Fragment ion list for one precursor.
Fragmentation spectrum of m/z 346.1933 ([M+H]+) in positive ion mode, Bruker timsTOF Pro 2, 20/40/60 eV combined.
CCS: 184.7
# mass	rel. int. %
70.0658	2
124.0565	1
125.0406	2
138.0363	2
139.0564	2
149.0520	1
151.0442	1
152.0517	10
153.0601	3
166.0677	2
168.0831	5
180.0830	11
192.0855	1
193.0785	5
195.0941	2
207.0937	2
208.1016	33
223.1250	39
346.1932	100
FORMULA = C19H24FN3O2
SMILES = COc1cc(F)ccc1N1CCN(Cc2noc3c2CCCC3)CC1
